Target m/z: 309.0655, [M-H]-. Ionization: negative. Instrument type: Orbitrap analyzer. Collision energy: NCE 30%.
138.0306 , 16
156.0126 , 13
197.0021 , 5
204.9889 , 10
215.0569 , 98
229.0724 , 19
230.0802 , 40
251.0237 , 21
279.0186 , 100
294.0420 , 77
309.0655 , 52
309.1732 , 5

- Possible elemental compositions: C12H14N4O4S (-2.6 ppm), C8H7F5N8 (+4.5 ppm), C8H17ClF2N2O6 (-5.0 ppm); 34 CHNOPSFCl formulas within 5 ppm
- Give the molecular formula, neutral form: C12H14N4O4S
- What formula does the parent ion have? C12H13N4O4S-
- Deduced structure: COc1ncnc(NS(=O)(=O)c2ccc(N)cc2)c1OC
- Record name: Sulfadoxine
